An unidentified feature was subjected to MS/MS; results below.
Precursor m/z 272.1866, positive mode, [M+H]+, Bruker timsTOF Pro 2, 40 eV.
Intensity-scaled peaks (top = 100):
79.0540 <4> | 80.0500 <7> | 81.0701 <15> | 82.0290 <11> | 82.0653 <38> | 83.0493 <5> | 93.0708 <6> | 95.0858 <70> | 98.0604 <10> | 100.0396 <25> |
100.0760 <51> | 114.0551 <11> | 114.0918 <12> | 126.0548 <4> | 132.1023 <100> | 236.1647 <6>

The [M+H]+ assignment implies a neutral mass of 272.1866 - 1.0073 = 271.1793 Da.
Mass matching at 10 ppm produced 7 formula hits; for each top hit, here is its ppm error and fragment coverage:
C15H21N5 -1.4 ppm, 37%
C14H25NO4 +3.6 ppm, 98%
C12H22FN5O -5.6 ppm, 64%
C14H25NO4 explains the most fragment signal, so it is taken as the formula (+3.6 ppm, 3 rings plus double bonds).
Explaining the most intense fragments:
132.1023 C6H14NO2+, loss of C8H12O2
100.0760 C5H10NO+, loss of C9H16O3
100.0396 C4H6NO2+, loss of C10H20O2
95.0858 C7H11+, loss of C7H15NO4
82.0653 C5H8N+, loss of C9H18O4
Proposed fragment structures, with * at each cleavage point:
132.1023 *N1CC(OC)CC1CO
95.0858 *CC1(*)CCCCC1
Note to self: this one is COC1CC(CO)N(C(=O)CC2(O)CCCCC2)C1, C14H25NO4.
